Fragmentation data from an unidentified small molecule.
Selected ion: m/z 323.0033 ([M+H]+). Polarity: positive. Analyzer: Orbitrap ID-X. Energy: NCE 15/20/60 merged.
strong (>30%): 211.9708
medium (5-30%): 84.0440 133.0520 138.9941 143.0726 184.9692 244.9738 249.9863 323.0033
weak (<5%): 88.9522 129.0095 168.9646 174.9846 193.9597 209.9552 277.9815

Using [M+H]+, the arithmetic 323.0033 - 1.0073 gives 321.9960 Da for M.
The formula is C13H11BrN2O3 (+2.2 ppm, RDBE 9).
Here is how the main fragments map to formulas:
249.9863 C11H9BrNO+, loss of C2H3NO2
211.9708 C8H7BrNO+, loss of C5H5NO2
209.9552 C8H5BrNO+, loss of C5H7NO2
193.9597 C8H5BrN+, loss of C5H7NO3
143.0726 C10H9N+, loss of C3H3BrNO3
133.0520 C8H7NO+, loss of C5H5BrNO2
84.0440 C4H6NO+, loss of C9H6BrNO2
Portions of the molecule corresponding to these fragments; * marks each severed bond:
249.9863 *CCC(*)N1Cc2c(Br)cccc2C1=O
211.9708 *N1Cc2c(Br)cccc2C1=O
209.9552 *N1Cc2c(Br)cccc2C1=O
133.0520 *c1cccc2c1CN(*)C2=O
Assigned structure O=C1CCC(N2Cc3c(Br)cccc3C2=O)C(=O)N1; molecular formula C13H11BrN2O3.
